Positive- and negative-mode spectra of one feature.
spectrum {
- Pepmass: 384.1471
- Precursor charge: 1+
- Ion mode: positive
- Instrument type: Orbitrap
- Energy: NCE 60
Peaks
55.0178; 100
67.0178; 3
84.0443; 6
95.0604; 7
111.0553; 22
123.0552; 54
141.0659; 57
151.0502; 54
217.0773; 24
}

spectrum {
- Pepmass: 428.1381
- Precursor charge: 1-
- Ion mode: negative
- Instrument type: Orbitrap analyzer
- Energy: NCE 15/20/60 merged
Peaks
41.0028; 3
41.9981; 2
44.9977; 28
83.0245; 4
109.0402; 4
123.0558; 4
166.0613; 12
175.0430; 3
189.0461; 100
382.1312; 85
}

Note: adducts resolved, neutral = 383.1398 from 384.1471 as [M+H]+; 383.1399 from 428.1381 as [M+HCOO]-.
Formula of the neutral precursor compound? C19H18FN5O3
Give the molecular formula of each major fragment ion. from the [M+H]+ precursor, 217.0773 C12H10FN2O+, 151.0502 C7H7N2O2+, 123.0552 C6H7N2O+, 111.0553 C5H7N2O+, 55.0178 C3H3O+
Which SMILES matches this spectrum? Cc1cc(=O)n(CC(=O)NCCn2nc(-c3ccc(F)cc3)ccc2=O)cn1
